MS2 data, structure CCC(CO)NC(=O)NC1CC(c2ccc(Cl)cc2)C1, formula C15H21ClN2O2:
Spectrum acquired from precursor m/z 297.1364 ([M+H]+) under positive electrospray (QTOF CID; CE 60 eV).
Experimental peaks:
big peaks, over 30%: 115.0547 / 125.0160 / 127.0546 / 128.0628 / 129.0700 / 130.0779. mid-size peaks, 5 to 30%: 89.0387 / 90.0471 / 90.0922 / 99.0009 / 150.0247. small peaks, up to 5%: 102.0487 / 103.0551 / 127.0603 / 149.0152.
CCS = 177.4
